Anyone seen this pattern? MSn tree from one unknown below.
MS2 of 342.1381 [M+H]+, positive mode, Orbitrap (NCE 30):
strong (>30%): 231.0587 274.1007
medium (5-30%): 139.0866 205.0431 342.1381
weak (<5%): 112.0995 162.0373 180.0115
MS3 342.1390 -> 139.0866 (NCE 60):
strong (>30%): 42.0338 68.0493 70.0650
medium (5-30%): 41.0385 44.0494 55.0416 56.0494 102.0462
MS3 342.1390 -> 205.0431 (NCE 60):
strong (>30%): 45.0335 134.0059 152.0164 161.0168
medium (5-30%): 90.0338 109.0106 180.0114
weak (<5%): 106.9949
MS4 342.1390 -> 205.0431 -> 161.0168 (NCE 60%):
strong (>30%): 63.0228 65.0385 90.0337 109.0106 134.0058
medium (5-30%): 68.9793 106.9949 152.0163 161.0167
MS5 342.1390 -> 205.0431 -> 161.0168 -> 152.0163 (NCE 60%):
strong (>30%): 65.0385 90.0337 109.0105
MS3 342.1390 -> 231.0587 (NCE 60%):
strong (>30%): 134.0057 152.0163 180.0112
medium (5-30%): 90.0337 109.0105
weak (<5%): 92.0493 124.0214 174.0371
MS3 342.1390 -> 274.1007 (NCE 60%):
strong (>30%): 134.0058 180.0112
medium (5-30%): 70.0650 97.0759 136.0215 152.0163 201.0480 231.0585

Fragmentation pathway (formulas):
C17H20N5OS+ -(C10H9N3S)-> C7H11N2O+
C17H20N5OS+ -(C7H11N3)-> C10H9N2OS+ -(C2H4O)-> C8H5N2S+
C17H20N5OS+ -(C5H9N3)-> C12H11N2OS+
C17H20N5OS+ -(C3H4N2)-> C14H16N3OS+
formula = C17H19N5OS
name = (4-(2-(1H-pyrazol-1-yl)ethyl)piperazin-1-yl)(benzo)d(thiazol-2-yl)methanone
smiles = O=C(c1nc2ccccc2s1)N1CCN(CCn2cccn2)CC1
